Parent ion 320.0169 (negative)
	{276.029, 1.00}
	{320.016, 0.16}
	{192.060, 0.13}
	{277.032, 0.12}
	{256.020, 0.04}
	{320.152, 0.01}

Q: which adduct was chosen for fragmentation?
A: [M-H]-
Q: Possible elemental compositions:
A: C12H13ClFNO4S (+1.2 ppm), C21H7NOS (-2.1 ppm), C10H12NO9P (-2.5 ppm), C11H16NO4PS2 (-5.2 ppm), C9H10F2N5O2PS (-6.0 ppm); 85 CHNOPSFCl formulas within 10 ppm
Q: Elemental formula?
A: C12H13ClFNO4S
Q: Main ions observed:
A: 276.029 C11H12ClFNO2S-; 256.020 C11H11ClNO2S-
Q: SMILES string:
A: O=S(=O)(c1c(F)cccc1Cl)N1CC(C)C(C(=O)O)C1
Q: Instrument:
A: Bruker timsTOF Pro 2
Q: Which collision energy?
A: 20 eV
Q: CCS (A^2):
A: 170.2
